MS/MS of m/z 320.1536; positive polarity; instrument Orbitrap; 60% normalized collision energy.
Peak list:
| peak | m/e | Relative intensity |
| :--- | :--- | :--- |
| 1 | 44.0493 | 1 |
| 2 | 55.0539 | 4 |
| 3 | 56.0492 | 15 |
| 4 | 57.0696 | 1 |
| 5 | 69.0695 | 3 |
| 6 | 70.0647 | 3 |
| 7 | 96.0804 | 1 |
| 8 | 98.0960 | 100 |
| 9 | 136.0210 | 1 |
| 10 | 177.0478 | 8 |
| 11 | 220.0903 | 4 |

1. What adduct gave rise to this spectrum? [M+H]+
2. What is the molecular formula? C15H21N5OS
3. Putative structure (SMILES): COc1ccc(-c2nnc(SCCN3CCCC3)n2N)cc1
